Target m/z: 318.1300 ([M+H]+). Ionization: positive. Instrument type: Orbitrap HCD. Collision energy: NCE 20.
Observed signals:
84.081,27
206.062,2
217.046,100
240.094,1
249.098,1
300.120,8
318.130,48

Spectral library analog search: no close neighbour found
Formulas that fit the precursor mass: C18H17F2NO2 (0.0 ppm), C9H20FN3O8 (-2.3 ppm), C21H19NS (-3.5 ppm); 25 CHNOPSFCl formulas within 5 ppm
What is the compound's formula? C18H17F2NO2
Suggested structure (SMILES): O=C(c1cccc(-c2c(F)cccc2F)c1)N1CCCC(O)C1
